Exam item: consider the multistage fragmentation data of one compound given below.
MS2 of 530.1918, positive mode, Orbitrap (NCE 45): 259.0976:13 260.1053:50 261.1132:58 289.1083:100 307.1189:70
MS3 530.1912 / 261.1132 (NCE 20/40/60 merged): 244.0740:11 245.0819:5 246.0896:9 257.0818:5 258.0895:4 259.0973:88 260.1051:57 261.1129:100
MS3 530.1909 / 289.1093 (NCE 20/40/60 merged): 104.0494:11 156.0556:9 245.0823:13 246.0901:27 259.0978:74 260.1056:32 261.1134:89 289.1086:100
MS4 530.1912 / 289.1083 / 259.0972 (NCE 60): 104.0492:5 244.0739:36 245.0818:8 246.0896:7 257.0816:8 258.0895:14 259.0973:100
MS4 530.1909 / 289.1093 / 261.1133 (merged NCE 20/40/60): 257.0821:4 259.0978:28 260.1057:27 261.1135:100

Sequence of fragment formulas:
C28H23F3N7O+, minus C12H10F3N3O gives C16H13N4+
C28H23F3N7O+, minus C11H10F3N3 gives C17H13N4O+, minus CH2O gives C16H11N4+
C28H23F3N7O+, minus C11H10F3N3 gives C17H13N4O+, minus CO gives C16H13N4+
adduct	[M+H]+
formula	C28H22F3N7O
class	Anilides
name	Nilotinib
smiles	Cc1cn(-c2cc(NC(=O)c3ccc(C)c(Nc4nccc(-c5cccnc5)n4)c3)cc(C(F)(F)F)c2)cn1
